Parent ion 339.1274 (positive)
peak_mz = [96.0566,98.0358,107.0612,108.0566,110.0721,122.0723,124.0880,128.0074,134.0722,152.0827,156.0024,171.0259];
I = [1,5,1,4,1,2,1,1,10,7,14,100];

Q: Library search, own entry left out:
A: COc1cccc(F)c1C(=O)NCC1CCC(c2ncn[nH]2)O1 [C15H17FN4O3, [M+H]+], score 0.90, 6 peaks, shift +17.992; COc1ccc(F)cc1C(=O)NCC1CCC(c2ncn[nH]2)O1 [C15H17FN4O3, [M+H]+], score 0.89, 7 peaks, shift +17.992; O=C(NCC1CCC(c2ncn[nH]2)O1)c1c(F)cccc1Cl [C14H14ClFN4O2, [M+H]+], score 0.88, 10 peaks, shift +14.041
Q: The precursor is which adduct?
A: [M+H]+
Q: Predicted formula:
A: C15H16F2N4O3
Q: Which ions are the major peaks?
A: 171.0259 C8H5F2O2+
Q: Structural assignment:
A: COc1c(F)ccc(F)c1C(=O)NCC1CCC(c2ncn[nH]2)O1
Q: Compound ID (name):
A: 3,6-difluoro-2-methoxy-N-{[(2R,5S)-5-(1H-1,2,4-triazol-5-yl)oxolan-2-yl]methyl}benzamide
Q: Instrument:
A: Bruker timsTOF Pro 2
Q: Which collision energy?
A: 40 eV
Q: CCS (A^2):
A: 173.4
